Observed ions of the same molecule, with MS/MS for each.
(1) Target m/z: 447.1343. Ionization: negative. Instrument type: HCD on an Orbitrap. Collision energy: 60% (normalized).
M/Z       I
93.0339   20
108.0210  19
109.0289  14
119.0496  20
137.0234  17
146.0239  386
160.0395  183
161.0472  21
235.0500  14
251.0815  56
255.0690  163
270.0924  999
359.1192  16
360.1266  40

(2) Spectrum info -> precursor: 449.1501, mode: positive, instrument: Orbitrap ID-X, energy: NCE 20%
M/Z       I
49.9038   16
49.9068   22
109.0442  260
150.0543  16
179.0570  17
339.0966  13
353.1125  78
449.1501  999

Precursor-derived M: 448.1416 from 447.1343 as [M-H]-, 448.1428 from 449.1501 as [M+H]+.
FORMULA: C25H21FN2O5
FRAGMENTS: from the [M+H]+ precursor, 353.1125 C19H17N2O5+; 109.0442 C7H6F+
SMILES: O=C(COc1cccc2c1CCN(Cc1ccc(F)cc1)C2=O)Nc1ccc2c(c1)OCO2
